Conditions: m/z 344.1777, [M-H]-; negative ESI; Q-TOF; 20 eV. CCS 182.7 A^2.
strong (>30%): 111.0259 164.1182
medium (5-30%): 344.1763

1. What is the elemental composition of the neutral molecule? C19H24FN3O2
2. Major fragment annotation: 164.1182 C9H14N3-; 111.0259 C6H4FO-
3. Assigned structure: Cc1cc(C2CCCN(C(=O)CCCOc3cccc(F)c3)C2)n[nH]1
